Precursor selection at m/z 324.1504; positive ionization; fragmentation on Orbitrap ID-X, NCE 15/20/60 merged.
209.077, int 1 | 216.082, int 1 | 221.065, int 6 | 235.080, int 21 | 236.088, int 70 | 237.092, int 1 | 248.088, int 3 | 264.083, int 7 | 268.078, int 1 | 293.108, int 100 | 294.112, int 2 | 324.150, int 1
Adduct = [M+H]+
Formula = C19H18FN3O
Precursor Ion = C19H19FN3O+
Fragments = 264.083 C17H11FNO+; 236.088 C16H11FN+; 235.080 C16H10FN+
Name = Rucaparib
Smiles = C1CNC(=O)c2cc(F)cc3[nH]c(-c4ccc(CNC)cc4)c1c23
